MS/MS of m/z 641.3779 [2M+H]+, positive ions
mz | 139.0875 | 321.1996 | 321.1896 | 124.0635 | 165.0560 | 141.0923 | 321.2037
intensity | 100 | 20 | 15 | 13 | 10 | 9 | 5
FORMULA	C16H24N4O3
PRECURSOR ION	C32H49N8O6+
FRAGMENTS	139.0875 C7H11N2O+
SMILES	c1nc(OC)c(NC(=O)NCC2CCN(C(C)=O)CC2)cc1C
INSTRUMENT	Bruker timsTOF Pro 2
COLLISION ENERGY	40 eV
